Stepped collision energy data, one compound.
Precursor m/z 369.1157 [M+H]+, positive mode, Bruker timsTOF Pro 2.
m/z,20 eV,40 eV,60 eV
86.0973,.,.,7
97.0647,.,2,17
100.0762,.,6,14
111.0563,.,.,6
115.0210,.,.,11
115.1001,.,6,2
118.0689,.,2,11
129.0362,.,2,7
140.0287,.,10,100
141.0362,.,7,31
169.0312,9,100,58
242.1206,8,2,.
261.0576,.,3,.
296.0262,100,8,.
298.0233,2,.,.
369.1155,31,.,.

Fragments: 296.0262 C12H11ClN3O2S+, 118.0689 C5H12NS+, 115.0210 C5H7OS+, 100.0762 C5H10NO+, 97.0647 C6H9O+
Formula: C16H21ClN4O2S
Smiles: CCN(CC)C(=O)CSc1nnc(COc2ccccc2Cl)n1C
Name: 2-({5-[(2-chlorophenoxy)methyl]-4-methyl-4H-1,2,4-triazol-3-yl}sulfanyl)-N,N-diethylacetamide
